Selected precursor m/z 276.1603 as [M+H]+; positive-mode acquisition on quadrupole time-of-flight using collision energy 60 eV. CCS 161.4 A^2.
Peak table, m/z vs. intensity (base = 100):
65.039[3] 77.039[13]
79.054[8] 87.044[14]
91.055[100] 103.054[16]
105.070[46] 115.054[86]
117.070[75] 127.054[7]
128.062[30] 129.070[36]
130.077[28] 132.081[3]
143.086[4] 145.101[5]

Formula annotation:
C16H21NO3
Structural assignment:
c1ccc2c(c1)CCN(C(=O)C1COCCO1)C2CC
